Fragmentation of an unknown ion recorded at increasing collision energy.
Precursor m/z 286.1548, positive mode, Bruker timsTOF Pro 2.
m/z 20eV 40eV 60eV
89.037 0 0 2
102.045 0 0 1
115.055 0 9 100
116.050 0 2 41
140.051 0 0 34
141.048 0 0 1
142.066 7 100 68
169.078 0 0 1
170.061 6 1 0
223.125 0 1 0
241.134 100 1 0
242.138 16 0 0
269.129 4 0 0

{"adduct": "[M+H]+", "fragments": "241.134 C15H17N2O+; 142.066 C10H8N+; 140.051 C10H6N+", "formula": "C16H19N3O2", "name": "(2S)-2-[(5-methylisoquinolin-1-yl)formamido]pentanamide", "smiles": "CCCC(NC(=O)c1nccc2c(C)cccc12)C(N)=O"}
